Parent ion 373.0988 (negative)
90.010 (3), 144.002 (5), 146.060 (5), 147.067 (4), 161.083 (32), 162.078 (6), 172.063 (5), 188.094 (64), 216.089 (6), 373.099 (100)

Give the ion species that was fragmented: [M-H]-. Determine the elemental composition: C17H16ClFN6O. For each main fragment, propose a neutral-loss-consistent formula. 188.094 C9H10N5-; 162.078 C7H8N5-; 161.083 C8H9N4-. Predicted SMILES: Cc1nc(NC2CCN(c3ccc(F)c(Cl)c3)C2=O)c2cnn(C)c2n1. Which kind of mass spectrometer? Bruker timsTOF Pro 2. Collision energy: 20/40/60 eV combined. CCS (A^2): 192.8.
